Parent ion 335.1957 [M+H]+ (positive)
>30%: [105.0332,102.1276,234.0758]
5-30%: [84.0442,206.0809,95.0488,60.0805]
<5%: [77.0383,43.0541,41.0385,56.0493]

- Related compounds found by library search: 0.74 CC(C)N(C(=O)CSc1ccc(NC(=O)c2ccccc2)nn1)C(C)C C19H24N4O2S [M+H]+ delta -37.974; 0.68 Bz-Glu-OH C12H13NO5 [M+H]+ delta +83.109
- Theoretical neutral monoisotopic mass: 334.1893
- So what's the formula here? C18H26N2O4
- Fragment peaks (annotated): 234.0758 C12H12NO4+; 105.0332 C7H5O+; 102.1276 C6H16N+
- What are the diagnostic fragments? 105.0332 = benzoyl, 77.0383 = phenyl
- Ontology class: Organic acids and derivatives > Carboxylic acids and derivatives > Amino acids, peptides, and analogues
- What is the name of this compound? proglumide
- SMILES: CCCN(CCC)C(=O)C(CCC(=O)O)NC(=O)c1ccccc1
- Instrument: Orbitrap ID-X
- Collision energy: NCE 15/20/60 merged
